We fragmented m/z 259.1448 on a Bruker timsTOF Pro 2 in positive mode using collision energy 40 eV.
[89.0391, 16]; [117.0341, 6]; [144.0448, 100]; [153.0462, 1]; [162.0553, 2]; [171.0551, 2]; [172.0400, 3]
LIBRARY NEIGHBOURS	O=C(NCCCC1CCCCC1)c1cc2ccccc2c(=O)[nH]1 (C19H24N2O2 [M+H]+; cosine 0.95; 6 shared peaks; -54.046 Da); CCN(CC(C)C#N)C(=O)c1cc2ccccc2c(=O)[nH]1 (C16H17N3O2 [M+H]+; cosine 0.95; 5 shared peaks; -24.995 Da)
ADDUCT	[M+H]+
CANDIDATE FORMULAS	C10H21F3N2S (-0.9 ppm), C15H18N2O2 (+2.7 ppm), C13H23O3P (-3.7 ppm); 13 CHNOPSFCl formulas within 10 ppm
FORMULA	C15H18N2O2
FRAGMENTS	172.0400 C10H6NO2+; 144.0448 C9H6NO+
SMILES	CC(C)(C)CNC(=O)c1cc2ccccc2c(=O)[nH]1
